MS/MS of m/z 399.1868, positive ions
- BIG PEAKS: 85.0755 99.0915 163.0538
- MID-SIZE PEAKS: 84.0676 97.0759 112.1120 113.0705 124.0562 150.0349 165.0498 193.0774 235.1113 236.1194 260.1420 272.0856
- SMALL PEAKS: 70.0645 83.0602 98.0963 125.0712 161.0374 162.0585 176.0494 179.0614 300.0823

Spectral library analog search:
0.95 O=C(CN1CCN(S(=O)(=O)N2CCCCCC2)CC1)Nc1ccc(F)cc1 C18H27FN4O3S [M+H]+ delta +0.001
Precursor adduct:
[M+H]+
Possible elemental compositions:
C18H27FN4O3S (+1.8 ppm), C17H29ClF6O (-4.0 ppm), C19H36Cl2O2S (-4.5 ppm), C11H28ClN10O2P (-6.9 ppm), C14H29ClFN6O2P (+8.3 ppm); 99 CHNOPSFCl formulas within 10 ppm
MolecularFormula:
C18H27FN4O3S
Which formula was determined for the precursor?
C18H28FN4O3S+
Index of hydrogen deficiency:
7
What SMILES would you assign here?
O=C(CN1CCN(S(=O)(=O)N2CCCCCC2)CC1)Nc1cccc(F)c1
Which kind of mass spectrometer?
Bruker timsTOF Pro 2
CE:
40 eV
CCS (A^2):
200.8
